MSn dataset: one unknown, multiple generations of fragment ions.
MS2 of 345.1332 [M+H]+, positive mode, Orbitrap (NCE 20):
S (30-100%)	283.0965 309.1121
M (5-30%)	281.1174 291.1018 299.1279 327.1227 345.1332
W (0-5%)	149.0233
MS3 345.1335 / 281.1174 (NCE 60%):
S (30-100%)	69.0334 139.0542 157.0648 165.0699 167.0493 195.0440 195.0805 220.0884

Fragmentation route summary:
C19H21O6+, minus CH4O3 gives C18H17O3+
Formula	C19H20O6
Class	Tetralins
Smiles	CC1CC(=O)C2=C(C1)CC(O)C1(O)C2C(=O)c2cccc(O)c2C1O
Name	Elmycin A
